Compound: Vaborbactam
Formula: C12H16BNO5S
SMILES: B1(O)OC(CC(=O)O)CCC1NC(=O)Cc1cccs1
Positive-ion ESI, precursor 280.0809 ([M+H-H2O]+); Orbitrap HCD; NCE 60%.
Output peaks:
m/z 97.0102 / 1.000 <C5H5S+>; 99.0259 / 0.337 <C5H7S+>; 122.0404 / 0.146 <C5H5BNO2+>; 97.0451 / 0.142 <C4H6BO2+>; 220.0599 / 0.120 <C10H11BNO2S+>; 53.0383 / 0.119 <C4H5+>; 65.0383 / 0.065 <C5H5+>; 96.0611 / 0.061 <C4H7BNO+>; 134.0597 / 0.057 <C8H8NO+>; 67.0539 / 0.052 <C5H7+>; 44.0493 / 0.042 <C2H6N+>; 124.0211 / 0.040 <C6H6NS+>; 93.0503 / 0.025 <C5H6BO+>; 149.0418 / 0.025; 125.0052 / 0.024 <C6H5OS+>; 56.0492 / 0.024 <C3H6N+>
